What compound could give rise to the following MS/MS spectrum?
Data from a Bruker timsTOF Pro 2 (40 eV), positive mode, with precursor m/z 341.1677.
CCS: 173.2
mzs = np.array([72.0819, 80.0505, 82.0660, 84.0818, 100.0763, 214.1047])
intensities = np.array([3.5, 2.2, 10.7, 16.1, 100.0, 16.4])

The [M+H]+ assignment implies a neutral mass of 341.1677 - 1.0073 = 340.1604 Da.
Of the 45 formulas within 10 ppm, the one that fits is C17H22F2N2O3 (+1.7 ppm, RDBE 7).
Interpreting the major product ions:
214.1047 C11H14F2NO+, loss of C6H9NO2
100.0763 C5H10NO+, loss of C12H13F2NO2
84.0818 C5H10N+, loss of C12H13F2NO3; tetrahydropyridinium (piperidine type)
82.0660 C5H8N+, loss of C12H15F2NO3
72.0819 C4H10N+, loss of C13H13F2NO3
The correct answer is (2R,3S)-3-[4-(2,4-difluorophenoxy)piperidine-1-carbonyl]-2-methylmorpholine, C17H22F2N2O3, SMILES C1CN(C(=O)C2NCCOC2C)CCC1Oc1ccc(F)cc1F.
